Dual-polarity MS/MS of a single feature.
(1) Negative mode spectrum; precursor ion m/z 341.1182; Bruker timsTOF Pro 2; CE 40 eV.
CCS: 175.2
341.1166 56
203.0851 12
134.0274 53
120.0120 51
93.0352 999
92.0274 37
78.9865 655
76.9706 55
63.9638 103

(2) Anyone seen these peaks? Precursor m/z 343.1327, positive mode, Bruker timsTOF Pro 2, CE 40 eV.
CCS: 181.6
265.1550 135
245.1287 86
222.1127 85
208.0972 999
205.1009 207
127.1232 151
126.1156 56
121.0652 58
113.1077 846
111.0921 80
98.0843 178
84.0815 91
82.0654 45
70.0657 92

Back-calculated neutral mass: 342.1255 from 341.1182 as [M-H]-, 342.1254 from 343.1327 as [M+H]+.
Formula	C15H22N2O5S
Fragments	from the [M-H]- precursor, 134.0274 C4H8NO2S-; 93.0352 C6H5O-; 78.9865 CH3O2S-; 76.9706 CHO2S-; 63.9638 O2S-
Smiles	C1CN(S(C)(=O)=O)C(C)CN1CCOc1cccc(C(=O)O)c1
